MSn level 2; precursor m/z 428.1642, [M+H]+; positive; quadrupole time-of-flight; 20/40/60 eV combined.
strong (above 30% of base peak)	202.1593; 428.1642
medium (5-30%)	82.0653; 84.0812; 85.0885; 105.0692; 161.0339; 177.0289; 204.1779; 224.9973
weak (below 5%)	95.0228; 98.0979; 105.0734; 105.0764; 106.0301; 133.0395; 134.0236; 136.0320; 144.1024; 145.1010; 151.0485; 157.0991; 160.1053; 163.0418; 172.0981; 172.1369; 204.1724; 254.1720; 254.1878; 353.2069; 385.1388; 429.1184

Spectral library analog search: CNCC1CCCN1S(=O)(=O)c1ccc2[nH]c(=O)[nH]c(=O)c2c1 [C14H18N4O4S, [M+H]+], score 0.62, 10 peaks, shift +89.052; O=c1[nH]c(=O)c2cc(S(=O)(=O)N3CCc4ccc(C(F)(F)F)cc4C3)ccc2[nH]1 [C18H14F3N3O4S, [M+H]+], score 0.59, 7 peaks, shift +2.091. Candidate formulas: C22H31ClFNS2 (-0.3 ppm), C22H25N3O4S (+0.8 ppm), C22H22FN3O5 (+6.0 ppm), C16H25ClF3N5O3 (-6.7 ppm), C19H26ClF4NO3 (+7.5 ppm); 167 CHNOPSFCl formulas within 10 ppm. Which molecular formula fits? C22H25N3O4S. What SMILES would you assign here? Cc1ccc(CCC2CCN(S(=O)(=O)c3ccc4[nH]c(=O)[nH]c(=O)c4c3)CC2)cc1.
